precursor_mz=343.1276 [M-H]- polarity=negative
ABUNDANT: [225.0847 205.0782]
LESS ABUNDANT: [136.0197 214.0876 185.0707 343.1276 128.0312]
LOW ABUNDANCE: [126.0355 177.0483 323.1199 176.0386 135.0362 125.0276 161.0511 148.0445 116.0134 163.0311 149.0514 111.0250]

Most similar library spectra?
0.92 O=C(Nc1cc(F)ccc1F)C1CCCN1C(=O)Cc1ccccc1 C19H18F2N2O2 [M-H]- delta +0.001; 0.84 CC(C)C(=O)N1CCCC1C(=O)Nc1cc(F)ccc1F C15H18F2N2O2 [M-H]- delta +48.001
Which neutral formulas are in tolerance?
C14H30ClO3PS (+2.0 ppm), C19H18F2N2O2 (+3.6 ppm), C13H20N4O7 (+4.9 ppm), C10H22ClFN6O4 (-7.7 ppm); 70 CHNOPSFCl formulas within 10 ppm
Identify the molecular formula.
C19H18F2N2O2
Assigned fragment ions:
323.1199 C19H16FN2O2-; 225.0847 C11H11F2N2O-; 214.0876 C13H12NO2-; 205.0782 C11H10FN2O-; 185.0707 C11H9N2O-; 176.0386 C9H5FN2O-; 128.0312 C6H4F2N-
Ring/double-bond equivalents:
11
What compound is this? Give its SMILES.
O=C(Nc1ccc(F)cc1F)C1CCCN1C(=O)Cc1ccccc1
Which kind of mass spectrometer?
Bruker timsTOF Pro 2
Which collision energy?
20/40/60 eV combined
Collision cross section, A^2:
181.3
